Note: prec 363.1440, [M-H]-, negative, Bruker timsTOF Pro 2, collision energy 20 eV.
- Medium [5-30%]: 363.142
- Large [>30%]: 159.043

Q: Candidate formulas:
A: C18H19F3N4O (+0.5 ppm), C14H24F4O6 (+1.0 ppm), C14H21N8O2P (-3.4 ppm), C12H22ClFN8O2 (-7.0 ppm), C17H21FN4O4 (-9.4 ppm); 81 CHNOPSFCl formulas within 10 ppm
Q: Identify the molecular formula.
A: C18H19F3N4O
Q: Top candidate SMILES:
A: N(C(=O)Cc1ccc(C(F)(F)F)cc1)C1CCN(c2ncccn2)CC1
